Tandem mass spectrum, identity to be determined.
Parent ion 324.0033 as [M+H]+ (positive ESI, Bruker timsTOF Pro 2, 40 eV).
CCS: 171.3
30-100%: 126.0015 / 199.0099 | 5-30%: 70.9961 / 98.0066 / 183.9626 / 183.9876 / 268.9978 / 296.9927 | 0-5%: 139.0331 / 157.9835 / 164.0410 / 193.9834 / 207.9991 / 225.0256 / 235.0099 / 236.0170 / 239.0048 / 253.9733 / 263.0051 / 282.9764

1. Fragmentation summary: 199.0099 C8H8ClN2S+, 126.0015 C5H4NOS+, 98.0066 C4H4NS+
2. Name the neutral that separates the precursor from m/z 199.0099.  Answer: C5H3NOS
3. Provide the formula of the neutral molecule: C13H10ClN3OS2
4. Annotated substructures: amide, benzene ring, thiazole, aryl chloride
5. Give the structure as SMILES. Cc1ncsc1C(=O)N(C)c1nc2cc(Cl)ccc2s1
6. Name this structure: N-(5-chloro-1,3-benzothiazol-2-yl)-N,4-dimethyl-1,3-thiazole-5-carboxamide
